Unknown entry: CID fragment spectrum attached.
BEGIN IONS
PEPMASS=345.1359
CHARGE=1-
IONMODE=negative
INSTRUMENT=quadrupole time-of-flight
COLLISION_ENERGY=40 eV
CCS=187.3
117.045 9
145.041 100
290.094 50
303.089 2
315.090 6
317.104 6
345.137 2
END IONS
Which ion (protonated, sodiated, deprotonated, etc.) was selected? [M-H]-
Which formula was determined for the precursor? C20H17N4O2-
Give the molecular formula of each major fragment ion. 317.104 C18H13N4O2-, 315.090 C18H11N4O2-, 290.094 C17H12N3O2-, 145.041 C8H5N2O-, 117.045 C7H5N2-
Neutral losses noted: C2H4 (ethylene) to 317.104
Give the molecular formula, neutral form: C20H18N4O2
Substructures: amide; tertiary amine; benzene ring
Annotated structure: O=C(Nc1cccc2c1CN(C1CC1)C2)c1n[nH]c2ccccc2c1=O
Title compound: N-(2-cyclopropyl-2,3-dihydro-1H-isoindol-4-yl)-4-oxo-1,4-dihydrocinnoline-3-carboxamide
